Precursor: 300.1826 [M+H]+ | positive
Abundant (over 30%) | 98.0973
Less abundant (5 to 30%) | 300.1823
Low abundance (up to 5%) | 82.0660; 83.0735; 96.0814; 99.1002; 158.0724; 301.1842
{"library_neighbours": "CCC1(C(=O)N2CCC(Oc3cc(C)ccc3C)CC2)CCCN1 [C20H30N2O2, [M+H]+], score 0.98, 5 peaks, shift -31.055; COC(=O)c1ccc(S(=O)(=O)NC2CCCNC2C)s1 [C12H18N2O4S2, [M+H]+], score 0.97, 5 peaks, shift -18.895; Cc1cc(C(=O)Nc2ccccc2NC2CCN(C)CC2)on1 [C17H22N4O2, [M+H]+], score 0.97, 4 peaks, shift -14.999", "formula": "C16H21N5O", "fragments": "98.0973 C6H12N+, 82.0660 C5H8N+", "smiles": "CCC1(C(=O)NCc2cccc(-n3cncn3)c2)CCCN1", "instrument": "Bruker timsTOF Pro 2", "collision_energy": "20/40/60 eV combined", "ccs": "175.7"}
